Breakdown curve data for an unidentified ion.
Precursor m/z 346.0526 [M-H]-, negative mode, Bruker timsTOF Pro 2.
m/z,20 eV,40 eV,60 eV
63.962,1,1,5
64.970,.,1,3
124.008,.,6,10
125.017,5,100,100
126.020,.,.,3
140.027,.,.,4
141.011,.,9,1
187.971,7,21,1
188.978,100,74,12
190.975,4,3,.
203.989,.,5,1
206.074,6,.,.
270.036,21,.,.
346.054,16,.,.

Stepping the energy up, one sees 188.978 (C7H6ClO2S-) lose its lead to 125.017 (C7H6Cl-).
Q: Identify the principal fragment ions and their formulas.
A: 270.036 C12H13ClNO2S-, 188.978 C7H6ClO2S-, 187.971 C7H5ClO2S-, 125.017 C7H6Cl-
Q: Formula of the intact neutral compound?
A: C14H18ClNO5S
Q: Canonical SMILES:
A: COCC1(C(=O)O)CCCN1S(=O)(=O)c1ccc(Cl)c(C)c1
Q: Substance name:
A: 1-(4-chloro-3-methylbenzenesulfonyl)-2-(methoxymethyl)pyrrolidine-2-carboxylic acid
